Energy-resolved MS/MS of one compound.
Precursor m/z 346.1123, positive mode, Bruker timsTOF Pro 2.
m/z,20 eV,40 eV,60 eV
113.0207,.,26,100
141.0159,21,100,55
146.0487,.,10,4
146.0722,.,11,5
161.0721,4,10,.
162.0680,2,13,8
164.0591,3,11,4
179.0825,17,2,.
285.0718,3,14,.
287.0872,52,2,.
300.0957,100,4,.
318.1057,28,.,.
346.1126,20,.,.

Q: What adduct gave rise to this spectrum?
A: [M+H]+
Q: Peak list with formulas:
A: 141.0159 C7H3F2O+, 113.0207 C6H3F2+
Q: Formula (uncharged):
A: C16H13F2N5O2
Q: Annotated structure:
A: COc1ccc(NC(=O)c2cc(F)cc(F)c2)cc1-n1nnnc1C
